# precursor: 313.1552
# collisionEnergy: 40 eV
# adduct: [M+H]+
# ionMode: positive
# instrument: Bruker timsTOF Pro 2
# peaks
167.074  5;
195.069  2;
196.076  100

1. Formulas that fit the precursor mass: C18H20N2O3 (+1.7 ppm), C13H21ClN6O (+4.4 ppm), C12H21N6O2P (+5.0 ppm), C16H19F3N2O (+9.5 ppm); 37 CHNOPSFCl formulas within 10 ppm
2. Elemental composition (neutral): C18H20N2O3
3. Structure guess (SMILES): O=C(NCC1(O)CCOC1)c1ccccc1Nc1ccccc1
